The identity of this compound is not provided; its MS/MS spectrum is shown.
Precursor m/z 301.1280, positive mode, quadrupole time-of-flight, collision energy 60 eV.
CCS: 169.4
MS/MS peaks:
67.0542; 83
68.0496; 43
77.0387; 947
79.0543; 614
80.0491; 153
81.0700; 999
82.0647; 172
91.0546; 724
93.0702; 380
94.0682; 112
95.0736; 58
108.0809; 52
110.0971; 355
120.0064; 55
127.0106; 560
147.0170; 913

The [M+H]+ assignment implies a neutral mass of 301.1280 - 1.0073 = 300.1207 Da.
Taking C13H15F3N4O from the 37 candidates at 10 ppm (+3.1 ppm error, RDBE 7).
Fragment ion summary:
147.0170 C5H2F3N2+, loss of C8H14N2O
91.0546 C7H7+, loss of C6H9F3N4O
81.0700 C6H9+, loss of C7H7F3N4O
79.0543 C6H7+, loss of C7H9F3N4O
77.0387 C6H5+, loss of C7H11F3N4O
What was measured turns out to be O=C(NC12CCCC1CNC2)c1cc(C(F)(F)F)ncn1, i.e. C13H15F3N4O.
Spatial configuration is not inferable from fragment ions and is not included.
